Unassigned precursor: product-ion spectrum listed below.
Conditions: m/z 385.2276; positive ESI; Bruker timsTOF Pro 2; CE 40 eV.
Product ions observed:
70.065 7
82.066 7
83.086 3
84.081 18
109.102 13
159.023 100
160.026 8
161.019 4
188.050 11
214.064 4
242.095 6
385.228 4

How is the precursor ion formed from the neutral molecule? [M+H]+. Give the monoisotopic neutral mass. 384.2195. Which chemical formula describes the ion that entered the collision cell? C18H33N4O3S+. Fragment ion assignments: 109.102 C8H13+, 84.081 C5H10N+, 70.065 C4H8N+. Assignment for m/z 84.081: C5H10N+. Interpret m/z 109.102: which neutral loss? C10H20N4O3S. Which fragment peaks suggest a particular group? 84.081 = tetrahydropyridinium (piperidine type). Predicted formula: C18H32N4O3S. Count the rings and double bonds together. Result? 5. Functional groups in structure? secondary amine, sulfonamide, piperidine, pyrazole. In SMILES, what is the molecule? Cc1n[nH]c(C)c1S(=O)(=O)N1CCC(NCC2CCOC2C(C)C)CC1.
